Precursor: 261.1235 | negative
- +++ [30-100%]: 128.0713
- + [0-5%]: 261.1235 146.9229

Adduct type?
[M-H]-
Possible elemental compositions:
C9H19ClN6O (-0.4 ppm), C7H15FN8O2 (+2.2 ppm), C12H20F2N2S (-2.9 ppm), C14H18N2O3 (-3.7 ppm); 7 CHNOPSFCl formulas within 5 ppm
Suggest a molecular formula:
C14H18N2O3
What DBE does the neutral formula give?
7
Proposed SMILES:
c1c(C)cccc1NC(=O)N1CCCC(C(=O)O)C1
MS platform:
Orbitrap ID-X
Energy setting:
stepped or merged NCE 15/20/60
